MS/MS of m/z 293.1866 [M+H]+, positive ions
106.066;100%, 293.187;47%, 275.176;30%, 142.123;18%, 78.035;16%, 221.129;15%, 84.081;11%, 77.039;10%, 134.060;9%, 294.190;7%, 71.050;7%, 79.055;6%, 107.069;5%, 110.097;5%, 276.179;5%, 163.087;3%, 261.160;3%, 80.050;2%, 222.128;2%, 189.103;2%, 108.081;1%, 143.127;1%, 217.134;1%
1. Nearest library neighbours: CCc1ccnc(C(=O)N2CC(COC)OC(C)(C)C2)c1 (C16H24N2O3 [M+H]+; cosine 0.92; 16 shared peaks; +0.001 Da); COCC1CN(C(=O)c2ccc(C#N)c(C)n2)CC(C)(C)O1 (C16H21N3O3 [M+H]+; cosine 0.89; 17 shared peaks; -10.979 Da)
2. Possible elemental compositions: C13H25FN2O4 (-1.8 ppm), C16H24N2O3 (+2.2 ppm), C15H29ClO3 (-4.1 ppm); 13 CHNOPSFCl formulas within 10 ppm
3. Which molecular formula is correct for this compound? C16H24N2O3
4. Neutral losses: H2O (water) to 275.176
5. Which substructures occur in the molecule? amide, methoxy, pyridine, morpholine
6. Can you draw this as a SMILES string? CCc1cccnc1C(=O)N1CC(COC)OC(C)(C)C1
7. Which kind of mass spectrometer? Bruker timsTOF Pro 2
8. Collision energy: 20/40/60 eV combined
9. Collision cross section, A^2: 166.6
